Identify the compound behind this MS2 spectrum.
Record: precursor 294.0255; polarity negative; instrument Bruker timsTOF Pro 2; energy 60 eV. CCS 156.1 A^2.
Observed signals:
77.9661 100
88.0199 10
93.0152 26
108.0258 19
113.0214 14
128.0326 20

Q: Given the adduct [M-H]-, what is the neutral mass? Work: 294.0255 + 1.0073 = 295.0328 Da.
52 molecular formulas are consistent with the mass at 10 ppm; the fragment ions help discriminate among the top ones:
C10H11F2NO5S +0.6 ppm, 100%
C13H8ClF2N3O +1.3 ppm, 100%
C6H5ClF3N9 +6.5 ppm, 100%
While C10H11F2NO5S and C6H5ClF3N9 explain an equal share of the peaks, the assignment goes to C10H11F2NO5S (+0.6 ppm, RDBE 5).
Main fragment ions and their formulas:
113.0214 C6H3F2-, loss of C4H7NO5S
77.9661 NO2S-, loss of C10H10F2O3
We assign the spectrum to 3-(2,5-difluorobenzenesulfonamido)-2-hydroxy-2-methylpropanoic acid, formula C10H11F2NO5S, SMILES CC(O)(CNS(=O)(=O)c1cc(F)ccc1F)C(=O)O.
